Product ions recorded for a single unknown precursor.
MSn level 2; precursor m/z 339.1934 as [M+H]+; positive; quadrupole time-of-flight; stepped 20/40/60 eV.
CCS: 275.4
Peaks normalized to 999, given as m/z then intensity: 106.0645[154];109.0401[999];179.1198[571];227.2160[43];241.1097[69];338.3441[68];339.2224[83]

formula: C18H22N6O
smiles: CCC(CC)n1ncc(C(=O)Nc2cccc(-c3cn[nH]n3)c2)c1C
